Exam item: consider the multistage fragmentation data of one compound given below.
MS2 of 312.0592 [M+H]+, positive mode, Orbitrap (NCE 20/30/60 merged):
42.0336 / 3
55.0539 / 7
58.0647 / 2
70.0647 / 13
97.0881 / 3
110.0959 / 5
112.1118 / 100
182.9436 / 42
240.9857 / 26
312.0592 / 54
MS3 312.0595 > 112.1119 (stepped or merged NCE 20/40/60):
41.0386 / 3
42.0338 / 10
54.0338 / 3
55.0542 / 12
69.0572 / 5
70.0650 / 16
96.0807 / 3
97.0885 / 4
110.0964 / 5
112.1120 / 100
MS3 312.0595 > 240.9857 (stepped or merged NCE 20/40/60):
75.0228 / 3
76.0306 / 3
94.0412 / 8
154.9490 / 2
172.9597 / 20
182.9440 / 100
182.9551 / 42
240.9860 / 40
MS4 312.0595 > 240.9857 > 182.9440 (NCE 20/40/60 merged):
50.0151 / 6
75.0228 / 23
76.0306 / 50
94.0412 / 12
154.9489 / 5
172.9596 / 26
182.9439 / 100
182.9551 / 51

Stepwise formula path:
C14H19BrNO2+ -(C7H5BrO2)-> C7H14N+
C14H19BrNO2+ -(C4H9N)-> C10H10BrO2+ -(C3H6O)-> C7H4BrO+
formula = C14H18BrNO2
smiles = CC(CN1CCCC1)OC(=O)c1ccc(Br)cc1
name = 1-methyl-2-(1-pyrrolidinyl)ethyl 4-bromobenzoate
